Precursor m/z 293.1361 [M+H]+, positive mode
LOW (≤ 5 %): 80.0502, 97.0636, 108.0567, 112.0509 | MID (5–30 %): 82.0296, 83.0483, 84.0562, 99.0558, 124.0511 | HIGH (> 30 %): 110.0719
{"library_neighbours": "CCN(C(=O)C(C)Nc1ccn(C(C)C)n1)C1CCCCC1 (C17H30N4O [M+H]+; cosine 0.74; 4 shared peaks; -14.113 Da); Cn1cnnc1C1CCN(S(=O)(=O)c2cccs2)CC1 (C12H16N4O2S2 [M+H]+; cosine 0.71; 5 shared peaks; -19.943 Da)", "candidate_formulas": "C12H16N6O3 (+1.5 ppm), C10H18F2N6S (+2.2 ppm), C20H17FO (+8.5 ppm); 27 CHNOPSFCl formulas within 10 ppm", "formula": "C12H16N6O3", "fragments": "124.0511 C5H6N3O+; 112.0509 C4H6N3O+; 110.0719 C5H8N3+; 99.0558 C4H7N2O+; 84.0562 C3H6N3+; 82.0296 C4H4NO+", "rdbe": "8", "smiles": "Cn1cc(OC2COCC2NC(=O)c2cnnn2C)cn1", "name": "1-methyl-N-[(3S,4S)-4-[(1-methyl-1H-pyrazol-4-yl)oxy]oxolan-3-yl]-1H-1,2,3-triazole-5-carboxamide", "instrument": "Bruker timsTOF Pro 2", "collision_energy": "60 eV", "ccs": "166.4"}
